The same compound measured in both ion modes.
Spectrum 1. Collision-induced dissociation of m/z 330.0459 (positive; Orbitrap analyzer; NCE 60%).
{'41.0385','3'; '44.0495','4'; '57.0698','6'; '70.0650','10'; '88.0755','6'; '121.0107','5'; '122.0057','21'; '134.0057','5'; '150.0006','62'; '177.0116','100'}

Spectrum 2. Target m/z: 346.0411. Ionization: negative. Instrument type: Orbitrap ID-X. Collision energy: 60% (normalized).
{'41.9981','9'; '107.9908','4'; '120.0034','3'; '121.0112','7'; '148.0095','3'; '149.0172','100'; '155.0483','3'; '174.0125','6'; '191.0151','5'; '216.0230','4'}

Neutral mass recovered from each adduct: 347.0492 from 330.0459 as [M+H-H2O]+, 347.0484 from 346.0411 as [M-H]-.
Q: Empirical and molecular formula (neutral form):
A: C16H14ClN3O2S
Q: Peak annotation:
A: from the [M+H-H2O]+ precursor, 177.0116 C8H5N2OS+; 134.0057 C7H4NS+; 44.0495 C2H6N+
Q: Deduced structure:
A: s1ccc(-c2[nH]ncc2C(=O)NCC(O)c2cccc(Cl)c2)c1
